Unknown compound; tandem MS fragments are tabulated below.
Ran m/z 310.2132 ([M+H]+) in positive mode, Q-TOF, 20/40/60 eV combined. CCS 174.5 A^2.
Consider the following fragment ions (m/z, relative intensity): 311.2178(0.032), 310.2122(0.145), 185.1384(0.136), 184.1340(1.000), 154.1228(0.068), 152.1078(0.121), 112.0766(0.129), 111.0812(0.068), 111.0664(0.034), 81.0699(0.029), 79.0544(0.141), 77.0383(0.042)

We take [M+H]+, so the intact neutral weighs 310.2132 - 1.0073 = 309.2059 Da.
Exam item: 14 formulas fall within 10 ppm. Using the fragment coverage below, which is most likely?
C9H27N9OS 0.0 ppm, 79%
C16H27N3O3 +2.2 ppm, 89%
C10H28N7O2P +5.5 ppm, 79%
C9H24FN9O2 +7.2 ppm, 79%
Result: C16H27N3O3 explains the most MS/MS signal at +2.2 ppm, RDBE 5.
Product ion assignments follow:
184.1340 C10H18NO2+, loss of C6H10N2O
154.1228 C9H16NO+, loss of C7H12N2O2
152.1078 C9H14NO+, loss of C7H14N2O2
112.0766 C6H10NO+, loss of C10H18N2O2
111.0812 C7H11O+, loss of C9H17N3O2
79.0544 C6H7+, loss of C10H21N3O3
77.0383 C6H5+, loss of C10H23N3O3
Possible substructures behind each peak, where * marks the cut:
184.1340 *CN1CCOC2CCC(OC)CC21
154.1228 *CN1CCOC2CCC(*)CC21
152.1078 *CN1CCOC2CCC(*)CC21
111.0812 *C1CCC(OC)CC1*
Hence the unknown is COC1CCC2OCCN(Cc3nc(CC(C)C)no3)C2C1, corresponding to C16H27N3O3.
